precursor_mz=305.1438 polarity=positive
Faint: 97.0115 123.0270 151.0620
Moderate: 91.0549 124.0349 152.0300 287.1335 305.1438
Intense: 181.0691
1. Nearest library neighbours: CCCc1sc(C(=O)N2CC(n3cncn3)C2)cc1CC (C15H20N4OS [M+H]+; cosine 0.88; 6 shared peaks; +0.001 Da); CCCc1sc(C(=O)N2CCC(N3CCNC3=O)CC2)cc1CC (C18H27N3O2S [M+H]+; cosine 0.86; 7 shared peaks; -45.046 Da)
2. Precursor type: [M+H]+
3. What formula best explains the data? C15H20N4OS
4. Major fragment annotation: 287.1335 C15H19N4S+; 181.0691 C10H13OS+; 124.0349 C7H8S+; 123.0270 C7H7S+
5. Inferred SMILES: CCCc1sc(C(=O)NCc2nccc(N)n2)cc1CC
6. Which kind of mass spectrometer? Bruker timsTOF Pro 2
7. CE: 20/40/60 eV combined
8. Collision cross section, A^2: 180.6
